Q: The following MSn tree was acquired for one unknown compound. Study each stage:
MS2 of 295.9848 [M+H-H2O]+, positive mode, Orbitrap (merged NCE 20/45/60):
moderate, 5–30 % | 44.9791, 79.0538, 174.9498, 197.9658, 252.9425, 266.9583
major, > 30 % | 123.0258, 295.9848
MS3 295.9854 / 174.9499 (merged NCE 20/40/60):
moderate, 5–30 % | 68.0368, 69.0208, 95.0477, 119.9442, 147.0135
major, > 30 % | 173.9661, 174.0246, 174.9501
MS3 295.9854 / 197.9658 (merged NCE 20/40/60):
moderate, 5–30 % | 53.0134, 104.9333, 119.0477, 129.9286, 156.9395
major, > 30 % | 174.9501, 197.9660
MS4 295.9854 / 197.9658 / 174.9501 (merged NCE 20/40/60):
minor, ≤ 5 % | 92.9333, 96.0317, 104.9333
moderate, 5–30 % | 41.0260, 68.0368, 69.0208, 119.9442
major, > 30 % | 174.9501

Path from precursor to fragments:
C11H11BrN3S+, minus C5H6S gives C6H5BrN3+
Question: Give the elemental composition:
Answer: C11H12BrN3OS
Question: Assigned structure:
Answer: CC(O)(CNc1ncc(Br)cn1)c1cccs1
